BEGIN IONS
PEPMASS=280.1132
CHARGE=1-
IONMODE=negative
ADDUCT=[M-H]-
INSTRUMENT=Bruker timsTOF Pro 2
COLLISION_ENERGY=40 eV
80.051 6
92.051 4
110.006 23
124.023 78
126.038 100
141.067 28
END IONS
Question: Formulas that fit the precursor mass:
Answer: C21H15N (+0.1 ppm), C13H19N3O2S (+2.4 ppm), C12H21ClFNO3 (+3.8 ppm), C10H17F2N3O4 (+6.3 ppm); 20 CHNOPSFCl formulas within 10 ppm
Question: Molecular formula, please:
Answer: C13H19N3O2S
Question: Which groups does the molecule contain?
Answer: amide; lactam; thiazole
Question: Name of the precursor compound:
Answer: N-[2-(5-ethyl-1,3-thiazol-2-yl)ethyl]-1-methyl-5-oxopyrrolidine-2-carboxamide
Question: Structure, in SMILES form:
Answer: CCc1cnc(CCNC(=O)C2CCC(=O)N2C)s1
